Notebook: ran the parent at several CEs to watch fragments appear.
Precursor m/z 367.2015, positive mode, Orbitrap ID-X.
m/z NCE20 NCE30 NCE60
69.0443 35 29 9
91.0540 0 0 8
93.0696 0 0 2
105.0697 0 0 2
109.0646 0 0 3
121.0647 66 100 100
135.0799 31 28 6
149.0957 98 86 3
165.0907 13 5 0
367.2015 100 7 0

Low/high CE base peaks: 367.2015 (C22H27N2O3+) / 121.0647 (C8H9O+).
{"adduct": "[M+H]+", "fragments": "165.0907 C10H13O2+; 149.0957 C10H13O+; 135.0799 C9H11O+; 121.0647 C8H9O+; 69.0443 C3H5N2+", "formula": "C22H26N2O3", "class": "Benzenoids > Benzene and substituted derivatives > Benzylethers", "smiles": "COc1ccc(CCCOC(Cn2ccnc2)c2ccc(OC)cc2)cc1"}
